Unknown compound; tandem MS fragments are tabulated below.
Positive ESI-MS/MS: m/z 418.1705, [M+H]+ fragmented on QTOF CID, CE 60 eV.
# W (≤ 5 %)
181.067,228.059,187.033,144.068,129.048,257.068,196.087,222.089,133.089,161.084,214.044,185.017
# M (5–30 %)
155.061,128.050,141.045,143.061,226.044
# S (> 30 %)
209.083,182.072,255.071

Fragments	255.071 C13H11N4S+; 226.044 C12H8N3S+; 209.083 C12H9N4+; 128.050 C9H6N+
Formula	C23H23N5OS
Groups	amide, thioether, benzene ring, pyrazole, pyrimidine
Smiles	Cc1cc(C)c(NC(=O)CSc2nc(C)nc3c2cnn3-c2ccccc2)c(C)c1
